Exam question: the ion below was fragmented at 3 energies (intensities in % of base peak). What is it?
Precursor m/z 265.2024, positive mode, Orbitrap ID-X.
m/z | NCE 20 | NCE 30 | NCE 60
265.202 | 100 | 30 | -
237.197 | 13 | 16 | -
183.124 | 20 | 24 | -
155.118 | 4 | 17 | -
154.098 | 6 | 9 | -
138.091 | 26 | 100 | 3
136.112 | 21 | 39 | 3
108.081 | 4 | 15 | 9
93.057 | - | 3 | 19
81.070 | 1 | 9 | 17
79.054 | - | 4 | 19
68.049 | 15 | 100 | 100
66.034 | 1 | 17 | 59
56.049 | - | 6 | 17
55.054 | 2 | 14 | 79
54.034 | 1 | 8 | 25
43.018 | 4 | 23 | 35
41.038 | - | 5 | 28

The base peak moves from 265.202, C14H25N4O+, at the lowest energy to 68.049, C4H6N+, at the highest.
Adduct: [M+H]+
Fragments: 183.124 C8H15N4O+; 81.070 C6H9+; 79.054 C6H7+; 68.049 C4H6N+; 56.049 C3H6N+; 55.054 C4H7+; 54.034 C3H4N+; 43.018 C2H3O+
Formula: C14H24N4O
Smiles: CC1(Cn2cc(CNC3CCCCC3)nn2)COC1
